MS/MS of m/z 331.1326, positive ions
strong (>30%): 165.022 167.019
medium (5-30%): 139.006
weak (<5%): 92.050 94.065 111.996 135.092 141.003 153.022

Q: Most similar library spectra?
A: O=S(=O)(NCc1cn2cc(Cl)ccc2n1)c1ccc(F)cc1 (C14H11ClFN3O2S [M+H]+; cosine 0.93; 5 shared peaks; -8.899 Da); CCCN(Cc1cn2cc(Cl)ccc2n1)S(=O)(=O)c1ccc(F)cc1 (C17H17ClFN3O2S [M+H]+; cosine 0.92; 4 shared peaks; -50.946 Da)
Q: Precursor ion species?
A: [M+H]+
Q: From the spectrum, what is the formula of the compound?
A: C17H19ClN4O
Q: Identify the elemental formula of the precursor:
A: C17H20ClN4O+
Q: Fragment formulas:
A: 165.022 C8H6ClN2+
Q: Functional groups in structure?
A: alcohol, tertiary amine, pyridine, imidazole, aryl chloride
Q: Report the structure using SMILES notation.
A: OCCCN(Cc1cccnc1)Cc1cn2cc(Cl)ccc2n1
Q: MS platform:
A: Bruker timsTOF Pro 2
Q: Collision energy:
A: 40 eV
Q: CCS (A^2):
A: 175.3
